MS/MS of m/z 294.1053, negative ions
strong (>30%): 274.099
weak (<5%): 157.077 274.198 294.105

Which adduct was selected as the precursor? [M-H]-
Which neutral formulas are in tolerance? C17H14FN3O (+1.6 ppm), C7H12F3N9O (+3.0 ppm), C11H19ClFN3O3 (+9.1 ppm); 31 CHNOPSFCl formulas within 10 ppm
Candidate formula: C17H14FN3O
Count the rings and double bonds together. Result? 12
Structure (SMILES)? Cc1ccc(-c2cc(C(=O)Nc3ccccc3F)[nH]n2)cc1
Instrument: Bruker timsTOF Pro 2
Collision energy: 20 eV
Collision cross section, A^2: 172.9
